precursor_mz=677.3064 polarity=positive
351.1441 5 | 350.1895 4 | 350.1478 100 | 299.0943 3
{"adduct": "[2M+Na]+", "formula": "C18H21N3O3", "precursor_ion": "C36H42N6NaO6+", "fragments": "350.1478 C18H21N3NaO3+", "instrument": "Bruker timsTOF Pro 2", "collision_energy": "20 eV", "ccs": "250.8"}
